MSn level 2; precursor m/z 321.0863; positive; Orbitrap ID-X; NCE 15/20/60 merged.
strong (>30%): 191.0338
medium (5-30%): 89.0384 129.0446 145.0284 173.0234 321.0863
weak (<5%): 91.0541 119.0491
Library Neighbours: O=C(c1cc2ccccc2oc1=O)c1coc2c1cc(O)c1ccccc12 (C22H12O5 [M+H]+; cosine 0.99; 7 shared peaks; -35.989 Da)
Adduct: [M+H]+
Formula: C18H12N2O4
Fragments: 145.0284 C9H5O2+; 129.0446 C8H5N2+; 119.0491 C8H7O+; 89.0384 C7H5+
Smiles: c1cc(OC)ccc1-c1noc(-c2cc3ccccc3oc2=O)n1
